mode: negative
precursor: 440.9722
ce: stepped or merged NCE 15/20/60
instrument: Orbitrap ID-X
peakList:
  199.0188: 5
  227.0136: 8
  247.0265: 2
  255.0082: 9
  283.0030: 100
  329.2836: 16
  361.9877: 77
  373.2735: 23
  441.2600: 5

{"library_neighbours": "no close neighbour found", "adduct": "[M-H]-", "formula": "C17H12Cl2N2O6S", "fragments": "283.0030 C10H7N2O6S-, 255.0082 C9H7N2O5S-", "rdbe": "12", "groups": "ketone; urea; benzene ring; furan; aryl chloride", "smiles": "c1c(Cl)ccc(C(=O)c2oc3cc(OS(C)(=O)=O)ccc3c2NC(N)=O)c1Cl", "name": "Lirimilast"}
